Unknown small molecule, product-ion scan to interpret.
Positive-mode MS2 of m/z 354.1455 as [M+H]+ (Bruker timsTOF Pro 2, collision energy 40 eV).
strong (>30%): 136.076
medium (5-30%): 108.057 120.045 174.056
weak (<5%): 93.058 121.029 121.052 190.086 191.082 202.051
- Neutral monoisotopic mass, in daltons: 353.1376
- Which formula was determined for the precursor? C19H20N3O4+
- Major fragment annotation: 202.051 C11H8NO3+; 191.082 C10H11N2O2+; 174.056 C10H8NO2+; 136.076 C8H10NO+; 120.045 C7H6NO+
- Give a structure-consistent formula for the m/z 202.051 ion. C11H8NO3+
- What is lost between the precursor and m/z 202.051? C8H12N2O
- Which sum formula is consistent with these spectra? C19H19N3O4
- how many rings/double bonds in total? 12
- Substructures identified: amide; lactam; methoxy; benzene ring
- Proposed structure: COc1cccc(N2CC(C(=O)Nc3ccc(C(N)=O)cc3)CC2=O)c1
- Which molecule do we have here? N-(4-carbamoylphenyl)-1-(3-methoxyphenyl)-5-oxopyrrolidine-3-carboxamide
